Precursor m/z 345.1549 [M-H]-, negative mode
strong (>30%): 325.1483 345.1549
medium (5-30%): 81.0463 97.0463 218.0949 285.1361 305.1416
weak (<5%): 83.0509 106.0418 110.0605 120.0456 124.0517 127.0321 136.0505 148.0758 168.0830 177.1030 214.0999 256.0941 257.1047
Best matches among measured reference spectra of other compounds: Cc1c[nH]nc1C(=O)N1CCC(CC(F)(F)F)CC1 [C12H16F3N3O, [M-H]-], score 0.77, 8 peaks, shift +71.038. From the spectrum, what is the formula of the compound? C15H21F3N4O2. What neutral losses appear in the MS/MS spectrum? FH (hydrogen fluoride) to 325.1483. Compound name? N-ethyl-1-(5-methyl-1H-pyrazole-4-carbonyl)-N-(2,2,2-trifluoroethyl)piperidine-3-carboxamide. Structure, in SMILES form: CCN(CC(F)(F)F)C(=O)C1CCCN(C(=O)c2cn[nH]c2C)C1. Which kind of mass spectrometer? Bruker timsTOF Pro 2. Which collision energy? stepped 20/40/60 eV. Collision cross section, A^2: 173.8.
